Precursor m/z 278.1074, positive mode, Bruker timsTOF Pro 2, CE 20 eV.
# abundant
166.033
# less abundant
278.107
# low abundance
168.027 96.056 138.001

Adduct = [M+H]+
Candidate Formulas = C7H18F2N3O4P (-0.6 ppm), C12H15N5OS (+1.4 ppm), C11H17ClFN3O2 (+2.9 ppm), C11H19NO5S (+6.2 ppm), C13H16N3O2P (+7.6 ppm); 24 CHNOPSFCl formulas within 10 ppm
Formula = C12H15N5OS
Rdbe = 8
Smiles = CCSc1ccc(C(=O)NCCc2nnc[nH]2)cn1
